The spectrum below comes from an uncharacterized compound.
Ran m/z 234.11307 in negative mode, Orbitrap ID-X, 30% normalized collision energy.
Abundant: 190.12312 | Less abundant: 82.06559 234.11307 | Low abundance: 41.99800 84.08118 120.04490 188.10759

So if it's [M-H]-, the molecule itself is 234.11307 + 1.0073 = 235.1203 Da.
Within 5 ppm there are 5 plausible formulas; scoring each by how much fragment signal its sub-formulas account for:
C8H18ClN5O +1.5 ppm, 18%
C13H17NO3 -2.1 ppm, 100%
C6H14FN7O2 +4.4 ppm, 21%
Scoring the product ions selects C13H17NO3 (mass error -2.1 ppm, RDBE 6).
Working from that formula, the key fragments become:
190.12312 C12H16NO-, loss of carbon dioxide (CO2)
120.04490 C7H6NO-, loss of C6H10O2
82.06559 C5H8N-, loss of C8H8O3
Fragments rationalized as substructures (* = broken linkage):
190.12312 *C(CC(C)C)NC(=O)c1ccccc1
120.04490 *NC(=O)c1ccccc1
82.06559 *NC(*)CC(C)C
Confirmed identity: Benzoyl-dl-leucine, C13H17NO3, C(=O)(NC(CC(C)C)C(=O)O)c1ccccc1
